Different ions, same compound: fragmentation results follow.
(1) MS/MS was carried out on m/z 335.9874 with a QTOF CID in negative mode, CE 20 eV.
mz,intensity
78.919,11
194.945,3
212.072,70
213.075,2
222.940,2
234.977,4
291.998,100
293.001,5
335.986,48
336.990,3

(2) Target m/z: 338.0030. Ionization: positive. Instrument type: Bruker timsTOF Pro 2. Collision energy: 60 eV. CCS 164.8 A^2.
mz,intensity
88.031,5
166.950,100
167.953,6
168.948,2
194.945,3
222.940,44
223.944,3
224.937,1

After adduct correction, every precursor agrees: 336.9947 from 335.9874 as [M-H]-; 336.9957 from 338.0030 as [M+H]+.
Question: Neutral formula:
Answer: C14H12BrNO4
Question: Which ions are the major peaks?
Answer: from the [M-H]- precursor, 291.998 C13H11BrNO2-; 212.072 C13H10NO2-; 194.945 C8H4BrO-; 78.919 Br-
Question: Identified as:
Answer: (2R)-1-(7-bromo-1-benzofuran-2-carbonyl)pyrrolidine-2-carboxylic acid
Question: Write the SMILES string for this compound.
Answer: c12cccc(Br)c1oc(C(=O)N1CCCC1C(=O)O)c2
